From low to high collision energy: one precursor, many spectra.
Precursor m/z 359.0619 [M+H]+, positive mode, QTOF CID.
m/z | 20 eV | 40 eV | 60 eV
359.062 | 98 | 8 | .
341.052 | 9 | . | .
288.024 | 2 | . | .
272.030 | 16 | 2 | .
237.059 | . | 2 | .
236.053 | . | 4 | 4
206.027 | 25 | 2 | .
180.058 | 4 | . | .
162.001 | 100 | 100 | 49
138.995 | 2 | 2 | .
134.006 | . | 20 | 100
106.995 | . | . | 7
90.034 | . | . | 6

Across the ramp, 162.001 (C8H4NOS+) is the base peak at the low end and 134.006 (C7H4NS+) at the high end.
Formula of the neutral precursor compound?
C18H15ClN2O2S
SMILES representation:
O=C(c1ccc2ncsc2c1)N1CCOC(c2ccccc2Cl)C1
Which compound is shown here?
6-[2-(2-chlorophenyl)morpholine-4-carbonyl]-1,3-benzothiazole
